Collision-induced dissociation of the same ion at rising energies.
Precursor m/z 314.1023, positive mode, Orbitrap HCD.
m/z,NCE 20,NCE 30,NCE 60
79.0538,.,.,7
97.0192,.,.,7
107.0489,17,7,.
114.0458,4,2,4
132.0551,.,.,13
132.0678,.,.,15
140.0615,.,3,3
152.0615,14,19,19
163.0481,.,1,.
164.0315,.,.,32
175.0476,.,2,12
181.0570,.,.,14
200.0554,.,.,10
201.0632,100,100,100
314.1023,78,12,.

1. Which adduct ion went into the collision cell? [M+H]+
2. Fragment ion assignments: 201.0632 C9H8F3N2+, 181.0570 C9H7F2N2+, 175.0476 C7H6F3N2+, 152.0615 C7H7FN3+, 132.0551 C7H6N3+
3. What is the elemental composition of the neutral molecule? C13H11F4N5
4. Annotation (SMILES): c1(N2CC(Nc3ncncc3F)C2)cc(C(F)(F)F)ccn1
